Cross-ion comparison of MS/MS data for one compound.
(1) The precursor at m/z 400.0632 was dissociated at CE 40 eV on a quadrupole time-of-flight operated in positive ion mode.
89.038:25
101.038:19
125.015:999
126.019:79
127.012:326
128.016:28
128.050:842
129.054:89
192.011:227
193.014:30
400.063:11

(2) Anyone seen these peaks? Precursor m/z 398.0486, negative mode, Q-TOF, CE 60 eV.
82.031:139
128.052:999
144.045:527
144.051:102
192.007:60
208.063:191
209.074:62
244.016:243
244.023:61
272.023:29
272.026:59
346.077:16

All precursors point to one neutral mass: 399.0559 from 400.0632 as [M+H]+; 399.0559 from 398.0486 as [M-H]-.
What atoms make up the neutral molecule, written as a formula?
C18H14ClN5O2S
Which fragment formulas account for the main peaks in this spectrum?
from the [M+H]+ precursor, 192.011 C9H6NO2S+; 128.050 C9H6N+; 125.015 C7H6Cl+
Structure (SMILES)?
Clc1ccc(Cn2cnc(NS(=O)(=O)c3cccc4cccnc34)n2)cc1
